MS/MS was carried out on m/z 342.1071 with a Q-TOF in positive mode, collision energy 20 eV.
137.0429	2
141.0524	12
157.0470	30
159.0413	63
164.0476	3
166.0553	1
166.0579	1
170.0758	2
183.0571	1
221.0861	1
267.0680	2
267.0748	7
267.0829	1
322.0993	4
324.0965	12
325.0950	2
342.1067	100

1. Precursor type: [M+H]+
2. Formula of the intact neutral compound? C15H14F3N3O3
3. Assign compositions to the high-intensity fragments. 324.0965 C15H13F3N3O2+; 322.0993 C15H14F2N3O3+; 267.0748 C13H10F3N2O+; 159.0413 C8H6F3+
4. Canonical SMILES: O=C(c1c(C(=O)O)cnn1C)N(C)Cc1cccc(C(F)(F)F)c1
